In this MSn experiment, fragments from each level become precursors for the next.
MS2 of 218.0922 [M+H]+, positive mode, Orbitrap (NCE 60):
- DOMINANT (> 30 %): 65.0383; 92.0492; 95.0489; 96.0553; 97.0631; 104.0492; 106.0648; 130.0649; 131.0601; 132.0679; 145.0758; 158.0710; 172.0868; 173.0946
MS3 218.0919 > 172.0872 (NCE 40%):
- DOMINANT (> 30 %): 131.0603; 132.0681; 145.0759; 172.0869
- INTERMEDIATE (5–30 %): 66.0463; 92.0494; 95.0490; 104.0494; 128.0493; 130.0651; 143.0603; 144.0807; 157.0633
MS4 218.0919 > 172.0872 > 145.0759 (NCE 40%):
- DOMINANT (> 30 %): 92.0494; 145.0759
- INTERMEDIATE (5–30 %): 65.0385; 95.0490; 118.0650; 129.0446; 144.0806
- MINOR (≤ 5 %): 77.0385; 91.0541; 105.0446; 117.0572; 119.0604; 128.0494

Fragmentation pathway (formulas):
C11H12N3O2+ -(CH2O2)-> C10H10N3+ -(CHN)-> C9H9N2+
Formula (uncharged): C11H11N3O2
Best-matching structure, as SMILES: Cn1ccc(Nc2ccc(C(=O)O)cc2)n1
